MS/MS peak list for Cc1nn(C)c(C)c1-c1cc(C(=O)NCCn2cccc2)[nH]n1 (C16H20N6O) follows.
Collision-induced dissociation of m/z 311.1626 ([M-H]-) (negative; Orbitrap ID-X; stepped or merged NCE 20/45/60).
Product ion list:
40.0187 4
66.0343 24
175.0980 11
244.1197 11
311.1627 100
